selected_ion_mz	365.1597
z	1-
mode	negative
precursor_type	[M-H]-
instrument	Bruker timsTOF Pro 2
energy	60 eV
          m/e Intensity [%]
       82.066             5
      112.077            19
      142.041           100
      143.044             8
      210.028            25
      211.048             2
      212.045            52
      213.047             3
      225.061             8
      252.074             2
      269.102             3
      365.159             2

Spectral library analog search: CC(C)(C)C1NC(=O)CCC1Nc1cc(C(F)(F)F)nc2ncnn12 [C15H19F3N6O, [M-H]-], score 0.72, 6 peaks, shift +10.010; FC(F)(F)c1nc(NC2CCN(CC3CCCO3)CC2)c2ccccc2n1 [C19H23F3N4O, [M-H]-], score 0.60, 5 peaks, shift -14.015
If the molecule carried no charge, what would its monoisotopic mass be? 366.1667
Which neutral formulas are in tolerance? C18H21F3N4O (+0.6 ppm), C16H18N10O (+1.3 ppm), C21H20F2N4 (+3.8 ppm), C15H27F5O2S (+4.9 ppm), C20H22N4O3 (-6.0 ppm); 67 CHNOPSFCl formulas within 10 ppm
Composition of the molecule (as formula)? C18H21F3N4O
What's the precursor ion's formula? C18H20F3N4O-
What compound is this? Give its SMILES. O=C1CCCCCN1CCCNc1nc(C(F)(F)F)nc2ccccc12
What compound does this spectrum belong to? 1-(3-{[2-(trifluoromethyl)quinazolin-4-yl]amino}propyl)azepan-2-one
